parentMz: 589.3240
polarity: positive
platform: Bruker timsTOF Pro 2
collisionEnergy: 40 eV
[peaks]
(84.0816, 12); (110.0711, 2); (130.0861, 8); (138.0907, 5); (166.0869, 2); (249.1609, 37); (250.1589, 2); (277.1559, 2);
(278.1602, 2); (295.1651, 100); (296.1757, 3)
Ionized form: [2M+H]+. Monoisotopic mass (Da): 294.1580. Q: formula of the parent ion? C30H45N4O8+. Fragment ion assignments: 295.1651 C15H23N2O4+; 249.1609 C14H21N2O2+; 84.0816 C5H10N+. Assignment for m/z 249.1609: C14H21N2O2+. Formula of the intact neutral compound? C15H22N2O4. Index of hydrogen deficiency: 6. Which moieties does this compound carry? carboxylic acid; amide. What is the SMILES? Cc1noc(C)c1CC(C)C(=O)NC1(C(=O)O)CCCC1.
